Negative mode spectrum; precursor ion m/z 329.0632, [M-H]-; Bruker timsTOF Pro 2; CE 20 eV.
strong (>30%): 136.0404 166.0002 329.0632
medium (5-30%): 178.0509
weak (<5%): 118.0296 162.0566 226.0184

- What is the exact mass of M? 330.0708
- Elemental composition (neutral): C13H18N2O4S2
- Identify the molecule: 2-hydroxy-N-[2-(thiomorpholine-4-sulfonyl)ethyl]benzamide
- SMILES: C1CN(S(=O)(=O)CCNC(=O)c2ccccc2O)CCS1
